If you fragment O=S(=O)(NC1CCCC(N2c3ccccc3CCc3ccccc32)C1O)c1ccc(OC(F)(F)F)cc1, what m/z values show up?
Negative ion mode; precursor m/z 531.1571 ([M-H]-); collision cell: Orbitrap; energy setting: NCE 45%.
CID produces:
LARGE [above 30% of base peak]:
194.0968, 224.9830, 239.9942
MEDIUM [5-30%]:
84.9906, 177.0164, 336.0508, 531.1542
